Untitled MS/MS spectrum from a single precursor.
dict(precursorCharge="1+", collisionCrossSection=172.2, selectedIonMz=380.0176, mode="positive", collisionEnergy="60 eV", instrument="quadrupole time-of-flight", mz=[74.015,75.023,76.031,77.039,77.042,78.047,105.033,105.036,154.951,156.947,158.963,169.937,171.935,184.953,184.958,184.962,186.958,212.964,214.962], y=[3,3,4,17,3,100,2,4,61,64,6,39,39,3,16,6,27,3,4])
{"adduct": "[M+H]+", "precursor_ion": "C13H19BrNO5S+", "fragments": "169.937 C6H3BrO+, 154.951 C6H4Br+, 78.047 C6H6+, 77.039 C6H5+, 76.031 C6H4+, 75.023 C6H3+", "diagnostic_ions": "77.039 = phenyl", "formula": "C13H18BrNO5S", "rdbe": "5", "groups": "carboxylic acid, methoxy, sulfonamide, benzene ring, aryl bromide", "smiles": "CCN(CC(C)C(=O)O)S(=O)(=O)c1ccc(Br)c(OC)c1"}
